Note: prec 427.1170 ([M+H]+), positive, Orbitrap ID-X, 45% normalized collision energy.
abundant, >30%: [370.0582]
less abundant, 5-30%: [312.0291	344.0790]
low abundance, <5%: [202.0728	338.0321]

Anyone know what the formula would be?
C21H19ClN4O4
Structure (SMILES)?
COc1cc2nccc(Oc3ccc(NC(=O)NC4CC4)c(Cl)c3)c2cc1C(N)=O
Compound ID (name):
Lenvatinib
